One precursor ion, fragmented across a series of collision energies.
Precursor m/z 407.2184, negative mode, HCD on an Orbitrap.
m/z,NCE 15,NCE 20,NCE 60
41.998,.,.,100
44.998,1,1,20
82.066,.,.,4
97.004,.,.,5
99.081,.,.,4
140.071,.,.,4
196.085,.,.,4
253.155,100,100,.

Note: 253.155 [C13H21N2O3-] is the top peak at low CE, replaced by 41.998 [CNO-] once the energy is high.
Q: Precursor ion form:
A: [M+HCOO]-
Q: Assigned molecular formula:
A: C20H30N2O4
Q: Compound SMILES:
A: C(=O)C(CCCC)NC(=O)C(CC(C)C)NC(=O)OCc1ccccc1
Q: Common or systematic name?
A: calpeptin
